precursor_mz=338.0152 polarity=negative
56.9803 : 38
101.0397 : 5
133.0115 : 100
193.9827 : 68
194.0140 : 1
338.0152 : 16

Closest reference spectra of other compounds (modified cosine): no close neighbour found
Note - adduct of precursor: [M-H]-
neutral_monoisotopic_mass: 339.0233
Chemical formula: C17H10ClN3OS
Assign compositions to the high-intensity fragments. 193.9827 C9H5ClNS-
Annotated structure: N#Cc1ccc(NC(=O)c2sc(Cl)nc2-c2ccccc2)cc1
MS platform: Orbitrap ID-X, MSn scans merged into one pseudo-MS2
CE: stepped or merged NCE 20/30/40/60
